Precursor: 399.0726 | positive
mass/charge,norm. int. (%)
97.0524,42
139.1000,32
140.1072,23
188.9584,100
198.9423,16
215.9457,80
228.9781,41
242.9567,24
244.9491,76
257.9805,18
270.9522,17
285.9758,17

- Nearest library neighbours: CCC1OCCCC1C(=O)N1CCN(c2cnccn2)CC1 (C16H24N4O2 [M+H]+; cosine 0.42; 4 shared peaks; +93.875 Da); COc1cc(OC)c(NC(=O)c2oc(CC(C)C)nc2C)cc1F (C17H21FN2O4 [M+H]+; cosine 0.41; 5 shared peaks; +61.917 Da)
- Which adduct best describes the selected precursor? [M+H]+
- what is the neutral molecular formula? C17H20BrFN2O3
- What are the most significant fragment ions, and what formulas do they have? 244.9491 C8H5BrFNO2+; 215.9457 C7H4BrFNO+; 188.9584 C6H5BrFN+
- Substructure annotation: amide, benzene ring, aryl fluoride, aryl bromide
- Which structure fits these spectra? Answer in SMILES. CCOc1cc(Br)c(F)cc1NC(=O)c1oc(CC(C)C)nc1C
- Instrument: Bruker timsTOF Pro 2
- CE: 60 eV
- Collision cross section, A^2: 191.3
